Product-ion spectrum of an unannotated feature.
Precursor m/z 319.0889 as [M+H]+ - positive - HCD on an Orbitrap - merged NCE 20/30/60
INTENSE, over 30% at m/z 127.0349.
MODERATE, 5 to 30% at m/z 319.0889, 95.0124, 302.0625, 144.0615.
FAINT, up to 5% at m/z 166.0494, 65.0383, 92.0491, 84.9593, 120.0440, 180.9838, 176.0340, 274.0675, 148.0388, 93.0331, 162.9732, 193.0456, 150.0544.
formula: C16H12F2N2O3
smiles: O=C(Cc1cc(-c2ccco2)on1)NCc1c(F)cccc1F
